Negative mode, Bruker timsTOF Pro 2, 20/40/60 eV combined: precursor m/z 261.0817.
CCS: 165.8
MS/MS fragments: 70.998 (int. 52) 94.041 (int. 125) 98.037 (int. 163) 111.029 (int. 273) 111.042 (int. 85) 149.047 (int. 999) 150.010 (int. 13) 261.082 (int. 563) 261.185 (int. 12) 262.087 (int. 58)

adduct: [M-H]-
formula: C12H14N4OS
smiles: c1(C)sc(C(=O)NCc2nccc(N)n2)cc1C
